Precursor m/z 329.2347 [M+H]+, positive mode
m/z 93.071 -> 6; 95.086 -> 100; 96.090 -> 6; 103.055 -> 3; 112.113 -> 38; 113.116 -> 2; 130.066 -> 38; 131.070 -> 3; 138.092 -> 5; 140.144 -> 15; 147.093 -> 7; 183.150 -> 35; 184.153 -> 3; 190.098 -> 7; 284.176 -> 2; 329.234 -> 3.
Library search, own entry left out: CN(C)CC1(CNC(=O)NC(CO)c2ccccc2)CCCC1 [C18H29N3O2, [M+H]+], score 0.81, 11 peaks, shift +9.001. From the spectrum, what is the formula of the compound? C19H28N4O. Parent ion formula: C19H29N4O+. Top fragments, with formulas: 130.066 C9H8N+, 112.113 C7H14N+, 95.086 C7H11+. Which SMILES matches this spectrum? CN(C)CC1CCC(NC(=O)NCCc2cccc(C#N)c2)CC1. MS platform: Bruker timsTOF Pro 2. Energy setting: 40 eV. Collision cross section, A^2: 176.2.
